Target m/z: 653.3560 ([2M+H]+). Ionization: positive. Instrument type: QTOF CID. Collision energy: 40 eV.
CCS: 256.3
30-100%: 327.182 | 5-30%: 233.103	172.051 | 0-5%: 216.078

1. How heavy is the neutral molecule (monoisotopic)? 326.1743
2. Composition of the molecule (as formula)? C18H22N4O2
3. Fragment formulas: 327.182 C18H23N4O2+; 233.103 C11H13N4O2+; 172.051 C9H6N3O+
4. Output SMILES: O=C(c1cccc(-c2ncn[nH]2)c1)N1CCOC2(CCCCC2)C1
